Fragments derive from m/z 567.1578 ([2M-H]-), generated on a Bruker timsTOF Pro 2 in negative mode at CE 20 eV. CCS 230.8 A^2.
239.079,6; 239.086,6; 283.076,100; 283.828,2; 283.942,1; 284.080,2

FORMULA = C12H16N2O4S
FRAGMENTS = 239.086 C11H15N2O2S-
NAME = 2-[1-(4-methyl-1,3-thiazol-5-yl)-N-(oxan-4-yl)formamido]acetic acid
SMILES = Cc1ncsc1C(=O)N(CC(=O)O)C1CCOCC1
